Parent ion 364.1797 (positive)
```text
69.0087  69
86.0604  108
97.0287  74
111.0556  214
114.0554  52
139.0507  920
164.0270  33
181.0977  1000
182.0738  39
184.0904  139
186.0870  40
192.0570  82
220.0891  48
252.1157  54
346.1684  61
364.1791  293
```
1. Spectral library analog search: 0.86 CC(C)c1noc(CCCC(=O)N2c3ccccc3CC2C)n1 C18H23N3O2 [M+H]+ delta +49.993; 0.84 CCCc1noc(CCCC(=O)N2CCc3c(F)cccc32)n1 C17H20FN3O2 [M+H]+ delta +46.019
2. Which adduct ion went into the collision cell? [M+H]+
3. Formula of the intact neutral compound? C19H26ClN3O2
4. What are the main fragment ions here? 184.0904 C10H15ClN+; 181.0977 C9H13N2O2+; 139.0507 C6H7N2O2+; 111.0556 C5H7N2O+; 86.0604 C4H8NO+
5. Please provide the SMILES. CCc1ccc(Cl)c(CC)c1NC(=O)CCCc1nc(C(C)C)no1
6. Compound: N-(3-chloro-2,6-diethylphenyl)-4-[3-(propan-2-yl)-1,2,4-oxadiazol-5-yl]butanamide
7. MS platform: Bruker timsTOF Pro 2
8. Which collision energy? 20/40/60 eV combined
9. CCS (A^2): 188.7
